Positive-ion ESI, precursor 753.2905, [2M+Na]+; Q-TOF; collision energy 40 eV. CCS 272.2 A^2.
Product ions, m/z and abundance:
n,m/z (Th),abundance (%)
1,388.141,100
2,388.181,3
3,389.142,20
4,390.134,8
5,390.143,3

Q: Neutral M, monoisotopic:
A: 365.1506
Q: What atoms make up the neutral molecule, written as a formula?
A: C18H24ClN3O3
